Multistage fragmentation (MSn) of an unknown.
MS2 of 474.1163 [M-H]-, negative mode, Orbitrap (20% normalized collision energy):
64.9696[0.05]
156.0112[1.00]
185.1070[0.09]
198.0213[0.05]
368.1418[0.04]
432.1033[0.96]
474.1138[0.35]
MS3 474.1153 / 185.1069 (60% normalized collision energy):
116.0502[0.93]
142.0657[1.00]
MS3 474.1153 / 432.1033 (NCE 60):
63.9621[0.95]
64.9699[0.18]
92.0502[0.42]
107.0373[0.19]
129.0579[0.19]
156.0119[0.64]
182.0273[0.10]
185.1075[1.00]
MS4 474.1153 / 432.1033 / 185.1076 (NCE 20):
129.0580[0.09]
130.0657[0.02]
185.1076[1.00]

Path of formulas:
C22H24N3O5S2-, minus C2H2O gives C20H22N3O4S2-, minus C8H9NO4S2 gives C12H13N2-
1. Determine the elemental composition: C22H25N3O5S2
2. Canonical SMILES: CC(=O)Nc1ccc(S(=O)(=O)C2CS(=O)(=O)CC2NCCc2c[nH]c3ccccc23)cc1
